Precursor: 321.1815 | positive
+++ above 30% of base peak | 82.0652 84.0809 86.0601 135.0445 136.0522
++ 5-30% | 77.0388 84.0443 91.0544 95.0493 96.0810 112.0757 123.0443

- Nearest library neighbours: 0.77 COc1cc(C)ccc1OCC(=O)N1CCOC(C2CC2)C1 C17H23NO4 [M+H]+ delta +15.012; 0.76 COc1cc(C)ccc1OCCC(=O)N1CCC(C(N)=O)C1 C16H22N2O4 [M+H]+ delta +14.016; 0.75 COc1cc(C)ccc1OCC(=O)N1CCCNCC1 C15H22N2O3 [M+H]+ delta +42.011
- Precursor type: [M+H]+
- Formula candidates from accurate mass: C17H24N2O4 (+1.9 ppm), C12H25ClN6O2 (+4.6 ppm), C7H23ClF2N10 (-6.7 ppm); 26 CHNOPSFCl formulas within 10 ppm
- Which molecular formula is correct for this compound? C17H24N2O4
- What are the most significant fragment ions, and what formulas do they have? 136.0522 C8H8O2+; 135.0445 C8H7O2+; 86.0601 C4H8NO+; 84.0809 C5H10N+; 82.0652 C5H8N+
- Report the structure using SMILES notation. CNC(=O)C1CCN(C(=O)COc2ccc(C)cc2OC)CC1
- Instrument: Bruker timsTOF Pro 2
- Collision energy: 60 eV
- Collision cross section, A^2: 177.9
